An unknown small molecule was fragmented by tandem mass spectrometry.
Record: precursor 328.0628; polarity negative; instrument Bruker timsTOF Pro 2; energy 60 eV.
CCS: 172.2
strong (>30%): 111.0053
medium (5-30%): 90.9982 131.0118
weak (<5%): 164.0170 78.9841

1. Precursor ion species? [M-H]-
2. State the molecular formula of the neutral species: C15H14F3NO2S
3. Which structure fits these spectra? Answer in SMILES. Cc1ccc(NCc2cc(F)c(F)c(F)c2)cc1S(C)(=O)=O
